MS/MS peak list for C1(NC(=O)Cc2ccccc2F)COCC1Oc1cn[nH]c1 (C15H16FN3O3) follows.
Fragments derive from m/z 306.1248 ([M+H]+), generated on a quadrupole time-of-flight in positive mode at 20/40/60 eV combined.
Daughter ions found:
{"peakList": {"109.045": 100, "170.093": 79, "306.125": 52, "135.057": 16, "154.067": 10, "153.067": 9, "206.099": 9, "288.116": 9, "83.030": 7, "126.067": 7, "107.061": 6, "85.040": 6}}
CCS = 164.6
